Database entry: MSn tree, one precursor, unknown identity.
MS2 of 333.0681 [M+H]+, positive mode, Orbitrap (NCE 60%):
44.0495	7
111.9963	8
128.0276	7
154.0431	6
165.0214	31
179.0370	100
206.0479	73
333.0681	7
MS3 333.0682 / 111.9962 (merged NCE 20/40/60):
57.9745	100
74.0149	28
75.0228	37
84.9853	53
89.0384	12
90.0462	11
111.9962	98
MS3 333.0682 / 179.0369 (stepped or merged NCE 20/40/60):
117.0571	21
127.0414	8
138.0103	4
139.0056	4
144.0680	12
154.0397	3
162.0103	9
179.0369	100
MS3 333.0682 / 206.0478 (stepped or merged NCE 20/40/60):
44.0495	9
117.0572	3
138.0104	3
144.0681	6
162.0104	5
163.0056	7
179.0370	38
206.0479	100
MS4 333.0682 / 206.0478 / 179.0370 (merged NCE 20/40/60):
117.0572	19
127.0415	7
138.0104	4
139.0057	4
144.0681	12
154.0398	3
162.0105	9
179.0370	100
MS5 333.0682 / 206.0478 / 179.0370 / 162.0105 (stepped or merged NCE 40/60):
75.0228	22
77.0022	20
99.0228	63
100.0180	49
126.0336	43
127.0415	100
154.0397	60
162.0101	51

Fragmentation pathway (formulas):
C14H14ClN6S+, minus C11H12ClN3 gives C3H2N3S+
C14H14ClN6S+, minus C4H5N3S gives C10H9ClN3+, minus CHN gives C9H8ClN2+, minus H3N gives C9H5ClN+
- Predicted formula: C14H13ClN6S
- Deduced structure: Clc1ccc2ncnc(N3CCN(c4cnsn4)CC3)c2c1
